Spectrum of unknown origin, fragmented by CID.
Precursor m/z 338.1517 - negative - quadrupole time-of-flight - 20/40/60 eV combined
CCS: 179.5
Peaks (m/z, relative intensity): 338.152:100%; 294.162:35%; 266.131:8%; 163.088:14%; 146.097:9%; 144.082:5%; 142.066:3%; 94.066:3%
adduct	[M-H]-
precursor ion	C19H20N3O3-
neutral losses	CO2 (carbon dioxide) to 294.162
formula	C19H21N3O3
groups	carboxylic acid; amide; benzene ring; pyrazole
smiles	Cn1cc(C2CC2C(=O)N2CCC(CC(=O)O)c3ccccc32)cn1
